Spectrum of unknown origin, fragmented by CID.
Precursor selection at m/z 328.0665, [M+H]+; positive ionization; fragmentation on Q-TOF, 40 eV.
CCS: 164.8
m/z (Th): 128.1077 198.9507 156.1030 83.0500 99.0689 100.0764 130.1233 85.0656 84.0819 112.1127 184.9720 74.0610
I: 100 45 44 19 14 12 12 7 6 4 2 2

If [M+H]+ is correct, the neutral compound is 328.0665 - 1.0073 = 327.0592 Da.
Allowing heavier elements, C13H18BrN3O2 fits at +3.0 ppm (RDBE 6).
What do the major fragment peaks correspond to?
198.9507 C6H4BrN2O+, loss of C7H15NO
156.1030 C8H14NO2+, loss of C5H5BrN2
130.1233 C7H16NO+, loss of C6H3BrN2O
128.1077 C7H14NO+, loss of C6H5BrN2O
100.0764 C5H10NO+, loss of C8H9BrN2O
99.0689 C5H9NO+, loss of C8H10BrN2O
85.0656 C5H9O+, loss of C8H10BrN3O
84.0819 C5H10N+, loss of C8H9BrN2O2
83.0500 C5H7O+, loss of C8H12BrN3O
Each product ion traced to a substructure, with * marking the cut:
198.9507 *C(=O)Nc1ccncc1Br
156.1030 *C(=O)N(CC)CC1CCCO1
130.1233 *N(CC)CC1CCCO1
128.1077 *N(CC)CC1CCCO1
The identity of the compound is CCN(CC1CCCO1)C(=O)Nc1ccncc1Br, formula C13H18BrN3O2.
